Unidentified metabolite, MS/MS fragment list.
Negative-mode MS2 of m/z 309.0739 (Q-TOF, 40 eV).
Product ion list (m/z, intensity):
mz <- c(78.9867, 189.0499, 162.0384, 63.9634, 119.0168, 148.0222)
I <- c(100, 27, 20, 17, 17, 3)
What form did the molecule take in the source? [M-H]-
Molecular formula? C14H18N2O2S2
Annotated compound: N-[1-(1-methanesulfonylcyclopropyl)ethyl]-5-methyl-1,3-benzothiazol-2-amine
Output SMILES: Cc1ccc2sc(NC(C)C3(S(C)(=O)=O)CC3)nc2c1
